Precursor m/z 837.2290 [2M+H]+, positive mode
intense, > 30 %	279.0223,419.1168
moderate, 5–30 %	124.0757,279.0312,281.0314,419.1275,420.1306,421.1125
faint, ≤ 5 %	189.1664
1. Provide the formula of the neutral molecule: C21H23ClN2O3S
2. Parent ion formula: C42H47Cl2N4O6S2+
3. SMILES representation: CCc1onc(C)c1CNC(c1ccc(Cl)cc1)c1cccc(S(C)(=O)=O)c1
4. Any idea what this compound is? [(4-chlorophenyl)(3-methanesulfonylphenyl)methyl][(5-ethyl-3-methyl-1,2-oxazol-4-yl)methyl]amine
5. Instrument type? Bruker timsTOF Pro 2
6. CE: 40 eV
7. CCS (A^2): 272.4
